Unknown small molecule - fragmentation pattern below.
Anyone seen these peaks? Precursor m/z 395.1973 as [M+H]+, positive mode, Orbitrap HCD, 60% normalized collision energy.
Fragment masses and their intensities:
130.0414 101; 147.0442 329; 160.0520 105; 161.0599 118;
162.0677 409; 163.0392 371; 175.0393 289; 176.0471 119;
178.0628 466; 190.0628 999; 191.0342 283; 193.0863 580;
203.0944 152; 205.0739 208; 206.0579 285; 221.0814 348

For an [M+H]+ ion, the uncharged species has mass 395.1973 - 1.0073 = 394.1900 Da.
My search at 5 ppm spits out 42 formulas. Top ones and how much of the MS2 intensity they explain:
C20H27FN2O5 -1.0 ppm, 100%
C23H26N2O4 +1.9 ppm, 100%
C21H31O5P -2.3 ppm, 93%
C22H31ClO4 -2.7 ppm, 93%
Tied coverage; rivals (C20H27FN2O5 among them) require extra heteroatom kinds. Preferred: C23H26N2O4, +1.9 ppm, RDBE 12.
Taking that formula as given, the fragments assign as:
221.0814 C12H13O4+, loss of C11H14N2
206.0579 C11H10O4+, loss of C12H17N2
193.0863 C11H13O3+, loss of C12H14N2O
190.0628 C11H10O3+, loss of C12H17N2O
178.0628 C10H10O3+, loss of C13H17N2O
175.0393 C10H7O3+, loss of C13H20N2O
163.0392 C9H7O3+, loss of C14H20N2O; caffeoyl acylium
162.0677 C10H10O2+, loss of C13H17N2O2
147.0442 C9H7O2+, loss of C14H20N2O2; coumaroyl acylium
Name: TG4-155; Formula: C23H26N2O4; SMILES: COc1cc(C=CC(=O)NCCn2c(C)cc3ccccc32)cc(OC)c1OC
